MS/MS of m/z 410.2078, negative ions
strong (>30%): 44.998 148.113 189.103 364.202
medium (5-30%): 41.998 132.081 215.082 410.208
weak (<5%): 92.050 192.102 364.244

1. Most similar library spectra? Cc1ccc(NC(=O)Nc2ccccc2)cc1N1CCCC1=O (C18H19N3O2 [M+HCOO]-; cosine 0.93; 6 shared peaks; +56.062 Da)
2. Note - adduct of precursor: [M+HCOO]-
3. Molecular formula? C22H27N3O2
4. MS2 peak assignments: 364.202 C22H26N3O2-; 215.082 C12H11N2O2-; 189.103 C11H13N2O-; 148.113 C10H14N-; 132.081 C9H10N-; 41.998 CNO-
5. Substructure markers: 41.998 = cyanate
6. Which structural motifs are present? lactam, urea, benzene ring
7. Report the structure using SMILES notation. C1C(=O)N(c2ccccc2)CC1CNC(=O)Nc1ccc(C(C)(C)C)cc1
8. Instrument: Orbitrap ID-X
9. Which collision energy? merged NCE 15/20/60
